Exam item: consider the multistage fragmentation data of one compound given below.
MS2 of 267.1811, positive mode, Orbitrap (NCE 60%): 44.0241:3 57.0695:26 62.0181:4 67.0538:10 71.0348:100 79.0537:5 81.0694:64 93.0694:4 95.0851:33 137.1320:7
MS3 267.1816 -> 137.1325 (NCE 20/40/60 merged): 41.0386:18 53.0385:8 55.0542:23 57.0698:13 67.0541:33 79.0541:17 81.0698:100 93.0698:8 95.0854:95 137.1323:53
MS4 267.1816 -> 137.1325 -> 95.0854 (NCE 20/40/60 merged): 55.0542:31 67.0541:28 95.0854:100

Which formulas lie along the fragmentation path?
C13H23N4O2+ -(C3H6N4O2)-> C10H17+ -(C3H6)-> C7H11+
1. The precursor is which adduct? [M+H]+
2. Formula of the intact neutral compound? C13H22N4O2
3. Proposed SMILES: CC(C)(C)C1CCC(CC(=O)O)(n2cnnn2)CC1
